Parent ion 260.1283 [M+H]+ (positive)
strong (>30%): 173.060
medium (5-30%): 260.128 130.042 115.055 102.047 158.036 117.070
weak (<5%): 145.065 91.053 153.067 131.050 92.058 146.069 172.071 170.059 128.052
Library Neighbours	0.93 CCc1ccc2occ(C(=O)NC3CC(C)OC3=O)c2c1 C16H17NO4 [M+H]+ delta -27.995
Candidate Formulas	C15H17NO3 (+0.7 ppm), C8H17N7OS (-2.0 ppm), C9H18N5O2P (+4.7 ppm), C8H14FN7O2 (+6.6 ppm); 13 CHNOPSFCl formulas within 10 ppm
Formula	C15H17NO3
Fragments	173.060 C11H9O2+, 158.036 C10H6O2+, 145.065 C10H9O+, 130.042 C9H6O+, 117.070 C9H9+, 115.055 C9H7+, 102.047 C8H6+, 91.053 C7H7+
Smiles	CCc1oc2ccccc2c1C(=O)NC1CCOC1
Instrument	Bruker timsTOF Pro 2
Collision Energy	20/40/60 eV combined
Ccs	232.9
